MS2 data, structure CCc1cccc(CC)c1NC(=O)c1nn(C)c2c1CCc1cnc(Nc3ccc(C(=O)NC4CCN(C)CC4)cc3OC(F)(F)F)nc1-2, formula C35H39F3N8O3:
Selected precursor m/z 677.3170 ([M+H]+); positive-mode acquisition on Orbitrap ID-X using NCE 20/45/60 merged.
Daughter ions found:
{"productMz": [677.3182,563.2012,497.2092,477.2023,449.2081,416.0965,350.1043,330.0984,320.0940,302.1035,293.0835,280.0756,274.1087,272.0927,148.1115,120.0803,98.0959,96.0803,70.0647,55.0539], "intensity": [16,32,19,12,29,21,8,5,17,18,9,5,6,10,47,6,100,34,23,12], "ion": ["C35H40F3N8O3+","C29H26F3N6O3+","C28H26FN6O2+","","C27H25N6O+","C19H13F3N5O3+","","","","","","","","","C10H14N+","C8H10N+","C6H12N+","C6H10N+","C4H8N+","C4H7+"]}
